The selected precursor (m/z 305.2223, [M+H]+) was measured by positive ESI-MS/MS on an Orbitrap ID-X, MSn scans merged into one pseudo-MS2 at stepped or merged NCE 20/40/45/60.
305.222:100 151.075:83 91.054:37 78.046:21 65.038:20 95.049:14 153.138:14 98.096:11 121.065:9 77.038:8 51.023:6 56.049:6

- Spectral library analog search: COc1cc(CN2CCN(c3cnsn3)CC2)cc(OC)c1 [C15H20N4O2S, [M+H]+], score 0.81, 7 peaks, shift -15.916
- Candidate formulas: C18H28N2O2 (-0.2 ppm), C11H28N8S (-2.4 ppm), C13H29ClN6 (+2.6 ppm); 5 CHNOPSFCl formulas within 5 ppm
- What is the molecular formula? C18H28N2O2
- Major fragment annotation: 151.075 C9H11O2+, 95.049 C6H7O+, 91.054 C7H7+, 78.046 C6H6+, 65.038 C5H5+
- Diagnostic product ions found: 91.054 = benzyl/tropylium; 77.038 = phenyl
- Propose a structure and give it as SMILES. C1CN(C2CCCC2)CCN1Cc1cc(OC)cc(OC)c1
